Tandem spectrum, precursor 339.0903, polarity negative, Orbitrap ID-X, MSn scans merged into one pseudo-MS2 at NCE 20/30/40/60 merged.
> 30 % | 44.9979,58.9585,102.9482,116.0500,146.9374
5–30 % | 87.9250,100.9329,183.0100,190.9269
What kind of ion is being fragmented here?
[M-H]-
Formula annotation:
C19H17ClN2O2
Best-matching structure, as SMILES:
CCCN1C(=O)C(O)(c2c[nH]c3ccccc23)c2cc(Cl)ccc21
So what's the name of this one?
5-chloro-1-propyl-3-hydroxy-1,3-dihydro-3,3'-(1'H,2H)-bisindol-2-one
